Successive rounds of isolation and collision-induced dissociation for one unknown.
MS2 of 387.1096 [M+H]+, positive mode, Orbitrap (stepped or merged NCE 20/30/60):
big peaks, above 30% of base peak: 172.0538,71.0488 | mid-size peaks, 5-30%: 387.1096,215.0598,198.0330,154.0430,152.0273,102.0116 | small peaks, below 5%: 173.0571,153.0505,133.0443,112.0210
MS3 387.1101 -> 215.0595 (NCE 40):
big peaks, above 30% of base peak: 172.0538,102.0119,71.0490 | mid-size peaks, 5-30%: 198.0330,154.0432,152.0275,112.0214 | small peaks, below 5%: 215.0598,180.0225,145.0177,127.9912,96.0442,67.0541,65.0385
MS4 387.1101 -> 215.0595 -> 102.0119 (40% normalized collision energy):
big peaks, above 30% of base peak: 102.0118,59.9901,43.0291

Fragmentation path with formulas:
C16H18F3N4O2S+ -(C9H7F3)-> C7H11N4O2S+ -(C5H7NO2)-> C2H4N3S+
1. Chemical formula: C16H17F3N4O2S
2. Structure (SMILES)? CC(NC(=O)Nc1nnc(C2CCCO2)s1)c1cccc(C(F)(F)F)c1
